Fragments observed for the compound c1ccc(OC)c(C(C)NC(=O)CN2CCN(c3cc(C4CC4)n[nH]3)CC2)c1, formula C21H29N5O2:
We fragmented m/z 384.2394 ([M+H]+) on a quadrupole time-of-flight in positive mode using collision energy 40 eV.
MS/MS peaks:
mz,intensity,formula
135.081,100,C9H11O+
205.146,66,C11H17N4+
190.122,30,
105.070,23,C8H9+
150.103,8,C8H12N3+
162.103,8,C9H12N3+
124.087,6,C6H10N3+
103.055,4,C8H7+
250.167,4,C12H20N5O+
120.058,4,C6H6N3+
79.054,3,C6H7+
77.039,2,C6H5+
CCS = 207.8
